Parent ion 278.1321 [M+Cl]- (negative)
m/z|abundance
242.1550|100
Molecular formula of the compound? C16H21NO
RDBE: 7
So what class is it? Organoheterocyclic compounds > Quinolines and derivatives
SMILES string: CCCCCCCc1cc(=O)c2ccccc2[nH]1
Name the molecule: 2-heptylquinolin-4(1H)-one
Which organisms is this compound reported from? Ruta graveolens, Pseudomonas aeruginosa
Instrument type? Orbitrap ID-X
Energy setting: 15% (normalized)
